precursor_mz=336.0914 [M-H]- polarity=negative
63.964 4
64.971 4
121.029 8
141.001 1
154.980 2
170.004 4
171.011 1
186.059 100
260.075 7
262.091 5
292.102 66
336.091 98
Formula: C16H19NO5S
Fragments: 292.102 C15H18NO3S-; 262.091 C14H16NO2S-; 260.075 C14H14NO2S-; 186.059 C8H12NO2S-; 121.029 C7H5O2-
Smiles: COc1ccc(C(=O)O)cc1S(=O)(=O)N1CC2CC=CCC2C1
Name: 3-[(3aR,7aS)-2,3,3a,4,7,7a-hexahydro-1H-isoindole-2-sulfonyl]-4-methoxybenzoic acid
Instrument: Bruker timsTOF Pro 2
Collision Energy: 20/40/60 eV combined
Ccs: 180.5
